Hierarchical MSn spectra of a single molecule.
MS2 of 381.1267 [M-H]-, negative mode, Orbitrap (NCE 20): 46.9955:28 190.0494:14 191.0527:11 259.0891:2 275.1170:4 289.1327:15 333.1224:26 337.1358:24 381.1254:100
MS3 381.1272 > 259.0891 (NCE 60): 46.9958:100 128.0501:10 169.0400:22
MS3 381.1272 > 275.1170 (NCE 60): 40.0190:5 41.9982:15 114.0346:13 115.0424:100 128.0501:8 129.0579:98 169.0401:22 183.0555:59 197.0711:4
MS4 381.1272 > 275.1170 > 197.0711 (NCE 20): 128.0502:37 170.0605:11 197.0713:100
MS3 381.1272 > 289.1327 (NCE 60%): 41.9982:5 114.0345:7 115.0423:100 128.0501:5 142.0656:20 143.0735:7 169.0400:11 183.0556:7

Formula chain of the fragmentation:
C21H21N2O3S- -(C4H10O2S)-> C17H11N2O-
C21H21N2O3S- -(C3H6O2S)-> C18H15N2O- -(C6H6)-> C12H9N2O-
C21H21N2O3S- -(C2H4O2S)-> C19H17N2O-
Q: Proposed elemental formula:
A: C21H22N2O3S
Q: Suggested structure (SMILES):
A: CSCCC(NC(=O)c1ccc2ccn(Cc3ccccc3)c2c1)C(=O)O
